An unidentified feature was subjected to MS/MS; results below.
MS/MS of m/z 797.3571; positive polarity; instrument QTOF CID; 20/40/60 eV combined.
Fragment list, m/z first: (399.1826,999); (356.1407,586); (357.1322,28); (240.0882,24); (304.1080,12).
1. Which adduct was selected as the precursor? [2M+H]+
2. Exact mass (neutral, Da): 398.1743
3. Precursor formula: C48H45N8O4+
4. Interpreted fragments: 399.1826 C24H23N4O2+; 356.1407 C22H18N3O2+
5. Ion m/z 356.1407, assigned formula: C22H18N3O2+
6. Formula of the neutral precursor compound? C24H22N4O2
7. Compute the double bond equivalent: 16
8. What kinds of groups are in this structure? tertiary amine, nitrile, benzene ring, pyrimidine
9. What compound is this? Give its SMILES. N#Cc1cccc(COc2cccc(C=Cc3nc4c(c(=O)[nH]3)CN(C)CC4)c2)c1
